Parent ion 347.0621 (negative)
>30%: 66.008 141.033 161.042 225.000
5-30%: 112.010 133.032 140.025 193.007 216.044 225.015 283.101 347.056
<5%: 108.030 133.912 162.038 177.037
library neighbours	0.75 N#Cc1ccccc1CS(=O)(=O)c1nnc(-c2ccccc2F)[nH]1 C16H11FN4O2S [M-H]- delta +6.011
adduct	[M-H]-
formula	C15H13FN4O3S
fragments	225.015 C9H6FN2O2S-; 193.007 C8H5N2O2S-; 140.025 C8H2N3-; 66.008 C2N3-
smiles	COc1cccc(CS(=O)(=O)c2nnc(-c3ccccc3F)[nH]2)n1
instrument	Bruker timsTOF Pro 2
collision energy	40 eV
ccs	187.5
